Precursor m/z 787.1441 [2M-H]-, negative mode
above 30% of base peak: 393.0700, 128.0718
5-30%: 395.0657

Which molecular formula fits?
C18H19ClN2O4S
Structure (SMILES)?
c1(OCc2nc(CC(=O)N3CCC(C)(C(=O)O)C3)cs2)ccc(Cl)cc1
Instrument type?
Bruker timsTOF Pro 2
Collision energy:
stepped 20/40/60 eV
Collision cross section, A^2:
265.7
